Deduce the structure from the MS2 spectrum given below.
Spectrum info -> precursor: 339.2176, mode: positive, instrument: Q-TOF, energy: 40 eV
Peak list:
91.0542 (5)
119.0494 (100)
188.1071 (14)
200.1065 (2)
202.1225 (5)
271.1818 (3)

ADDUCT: [M+H]+
FORMULA: C20H26N4O
GROUPS: amide; tertiary amine; benzene ring; piperidine; pyrrolidine; imidazole
SMILES: O=C(c1cccc(CN2CCCC2)c1)N1CCCC(n2ccnc2)C1
